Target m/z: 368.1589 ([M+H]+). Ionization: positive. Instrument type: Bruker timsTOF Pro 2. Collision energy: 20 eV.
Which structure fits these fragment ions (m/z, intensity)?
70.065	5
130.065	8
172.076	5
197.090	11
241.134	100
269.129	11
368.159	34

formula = C18H20F3N3O2
smiles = C(F)(F)(F)CNC(=O)C1CCCN1C(=O)CCn1ccc2ccccc21
name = 1-[3-(1H-indol-1-yl)propanoyl]-N-(2,2,2-trifluoroethyl)pyrrolidine-2-carboxamide
